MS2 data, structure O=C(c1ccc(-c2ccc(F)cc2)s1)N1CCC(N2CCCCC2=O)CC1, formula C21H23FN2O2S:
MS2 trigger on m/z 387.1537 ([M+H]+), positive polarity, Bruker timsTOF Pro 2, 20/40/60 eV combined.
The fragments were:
strong (>30%): 133.045 205.012
medium (5-30%): 165.139 207.009 209.129 387.155
weak (<5%): 177.017
Ion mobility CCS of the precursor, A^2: 194.8
